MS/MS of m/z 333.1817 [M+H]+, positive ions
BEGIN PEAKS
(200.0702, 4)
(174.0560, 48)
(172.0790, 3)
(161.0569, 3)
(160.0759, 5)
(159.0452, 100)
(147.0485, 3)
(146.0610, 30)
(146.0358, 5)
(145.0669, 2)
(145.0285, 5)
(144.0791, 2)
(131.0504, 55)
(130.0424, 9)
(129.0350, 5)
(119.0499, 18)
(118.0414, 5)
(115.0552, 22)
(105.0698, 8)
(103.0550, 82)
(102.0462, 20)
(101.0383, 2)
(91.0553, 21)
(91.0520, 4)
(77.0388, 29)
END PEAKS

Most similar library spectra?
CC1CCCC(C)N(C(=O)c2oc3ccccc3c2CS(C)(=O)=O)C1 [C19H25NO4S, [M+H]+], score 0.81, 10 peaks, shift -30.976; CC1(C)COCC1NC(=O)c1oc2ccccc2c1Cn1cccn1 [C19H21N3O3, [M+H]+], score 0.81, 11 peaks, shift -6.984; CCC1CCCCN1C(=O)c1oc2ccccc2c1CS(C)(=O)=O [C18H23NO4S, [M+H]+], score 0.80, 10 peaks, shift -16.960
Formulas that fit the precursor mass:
C18H24N2O4 (+2.5 ppm), C15H28ClF3O2 (+4.3 ppm), C12H26F2N2O6 (-4.4 ppm), C13H22F2N6O2 (-8.4 ppm); 36 CHNOPSFCl formulas within 10 ppm
Molecular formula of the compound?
C18H24N2O4
MS2 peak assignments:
174.0560 C10H8NO2+, 159.0452 C10H7O2+, 146.0610 C9H8NO+, 131.0504 C9H7O+, 103.0550 C8H7+
What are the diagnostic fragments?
77.0388 = phenyl
Translate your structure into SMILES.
COCc1c(C(=O)N(C)CC(=O)NC(C)(C)C)oc2ccccc12
Which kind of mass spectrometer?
Bruker timsTOF Pro 2
Which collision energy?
60 eV
CCS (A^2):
178.5
